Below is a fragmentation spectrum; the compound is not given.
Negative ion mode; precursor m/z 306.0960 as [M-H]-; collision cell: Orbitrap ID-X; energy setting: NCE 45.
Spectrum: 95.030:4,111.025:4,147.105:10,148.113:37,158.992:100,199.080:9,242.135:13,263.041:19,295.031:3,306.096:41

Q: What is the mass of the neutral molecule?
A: 307.1042
Q: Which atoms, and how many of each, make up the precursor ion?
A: C16H17FNO2S-
Q: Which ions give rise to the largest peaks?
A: 158.992 C6H4FO2S-, 148.113 C10H14N-, 147.105 C10H13N-, 95.030 C6H4F-
Q: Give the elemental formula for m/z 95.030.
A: C6H4F-
Q: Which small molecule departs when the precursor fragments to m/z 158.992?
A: C10H13N
Q: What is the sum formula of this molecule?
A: C16H18FNO2S
Q: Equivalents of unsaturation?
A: 8
Q: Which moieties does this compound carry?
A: aniline nitrogen, sulfonamide, benzene ring, aryl fluoride
Q: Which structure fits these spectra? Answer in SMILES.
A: CCCCc1ccc(NS(=O)(=O)c2ccc(F)cc2)cc1
